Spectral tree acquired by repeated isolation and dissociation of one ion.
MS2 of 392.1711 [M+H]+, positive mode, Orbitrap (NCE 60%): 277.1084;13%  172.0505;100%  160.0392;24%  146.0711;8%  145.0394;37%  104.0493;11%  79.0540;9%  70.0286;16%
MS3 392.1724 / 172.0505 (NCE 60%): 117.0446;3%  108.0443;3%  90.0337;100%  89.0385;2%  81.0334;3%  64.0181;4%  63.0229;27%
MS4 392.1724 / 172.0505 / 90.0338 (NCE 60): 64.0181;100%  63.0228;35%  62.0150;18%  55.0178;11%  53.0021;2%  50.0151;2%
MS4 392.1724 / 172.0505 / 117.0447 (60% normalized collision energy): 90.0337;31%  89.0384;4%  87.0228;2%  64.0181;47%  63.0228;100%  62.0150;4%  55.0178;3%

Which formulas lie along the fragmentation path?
C21H22N5O3+, minus C12H16N2O2 gives C9H6N3O+, minus C3H2N2O gives C6H4N+
C21H22N5O3+, minus C12H16N2O2 gives C9H6N3O+, minus C2HNO gives C7H5N2+
1. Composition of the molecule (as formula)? C21H21N5O3
2. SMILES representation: Cc1c(NC(=O)c2ccc(-n3cnnc3)cc2)cccc1C(=O)N1CCOCC1
